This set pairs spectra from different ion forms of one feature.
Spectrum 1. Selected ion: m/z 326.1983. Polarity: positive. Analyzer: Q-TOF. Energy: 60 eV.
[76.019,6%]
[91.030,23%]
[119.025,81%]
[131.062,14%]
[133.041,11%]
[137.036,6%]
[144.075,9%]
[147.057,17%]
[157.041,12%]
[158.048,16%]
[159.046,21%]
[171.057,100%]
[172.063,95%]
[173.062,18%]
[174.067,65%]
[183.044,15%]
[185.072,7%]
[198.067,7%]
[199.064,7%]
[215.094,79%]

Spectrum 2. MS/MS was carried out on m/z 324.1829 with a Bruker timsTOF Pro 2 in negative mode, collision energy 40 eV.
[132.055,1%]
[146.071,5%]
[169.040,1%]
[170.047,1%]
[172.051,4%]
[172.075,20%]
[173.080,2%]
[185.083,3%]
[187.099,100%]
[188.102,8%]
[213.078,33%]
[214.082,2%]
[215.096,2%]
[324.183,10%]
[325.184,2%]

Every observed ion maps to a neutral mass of 325.1910 from 326.1983 as [M+H]+, 325.1902 from 324.1829 as [M-H]-.
Formula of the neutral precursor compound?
C18H23N5O
Fragment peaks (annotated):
from the [M+H]+ precursor, 215.094 C11H11N4O+, 171.057 C10H7N2O+, 147.057 C8H7N2O+, 119.025 C6H3N2O+, 91.030 C5H3N2+
Give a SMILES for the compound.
Cc1cc(C)n(-c2ccc(NC(=O)N3CC4C(C3)C4(C)C)cn2)n1
Q: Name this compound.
N-[6-(3,5-dimethyl-1H-pyrazol-1-yl)pyridin-3-yl]-6,6-dimethyl-3-azabicyclo[3.1.0]hexane-3-carboxamide
